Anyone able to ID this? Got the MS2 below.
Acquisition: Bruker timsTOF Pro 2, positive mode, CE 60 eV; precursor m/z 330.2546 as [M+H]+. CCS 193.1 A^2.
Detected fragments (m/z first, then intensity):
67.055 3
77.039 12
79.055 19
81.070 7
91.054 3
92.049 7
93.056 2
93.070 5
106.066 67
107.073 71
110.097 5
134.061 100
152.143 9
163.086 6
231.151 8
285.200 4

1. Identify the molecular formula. C20H31N3O
2. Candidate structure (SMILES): Cc1ccc(CC(=O)N2CCC3(CCC(N(C)C)CC3)CC2)cn1
